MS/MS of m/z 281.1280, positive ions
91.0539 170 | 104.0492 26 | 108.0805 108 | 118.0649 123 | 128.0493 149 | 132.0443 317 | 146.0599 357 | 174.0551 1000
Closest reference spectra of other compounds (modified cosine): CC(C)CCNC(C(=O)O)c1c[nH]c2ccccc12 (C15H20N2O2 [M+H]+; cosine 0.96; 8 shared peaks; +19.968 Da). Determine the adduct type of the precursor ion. [M+H]+. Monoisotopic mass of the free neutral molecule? 280.1212. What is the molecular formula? C17H16N2O2. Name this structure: (benzylamino)(1H-indol-3-yl)acetic acid. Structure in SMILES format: c1cccc(CNC(C(=O)O)c2c[nH]c3ccccc23)c1. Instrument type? Orbitrap ID-X. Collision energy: stepped or merged NCE 15/20/60.
